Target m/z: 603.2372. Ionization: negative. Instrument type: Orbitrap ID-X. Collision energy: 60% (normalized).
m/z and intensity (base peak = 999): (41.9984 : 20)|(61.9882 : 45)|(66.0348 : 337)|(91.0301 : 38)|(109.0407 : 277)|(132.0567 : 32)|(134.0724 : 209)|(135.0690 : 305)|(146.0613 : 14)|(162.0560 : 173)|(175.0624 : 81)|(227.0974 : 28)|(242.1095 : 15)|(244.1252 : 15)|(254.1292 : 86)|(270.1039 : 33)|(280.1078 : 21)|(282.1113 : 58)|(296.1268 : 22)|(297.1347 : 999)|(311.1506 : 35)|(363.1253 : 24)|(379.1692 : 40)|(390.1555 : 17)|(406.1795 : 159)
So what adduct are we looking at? [M+HCOO]-. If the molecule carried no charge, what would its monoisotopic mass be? 558.2391. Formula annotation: C30H31FN6O4. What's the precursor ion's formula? C31H32FN6O6-. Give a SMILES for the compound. C(=O)(Nc1cc(C)c(OC)c(C)c1)c1nn(Cc2ccc(F)cc2)c2c1CN(C(=O)c1ccc[nH]1)CC2(C)C(N)=O.
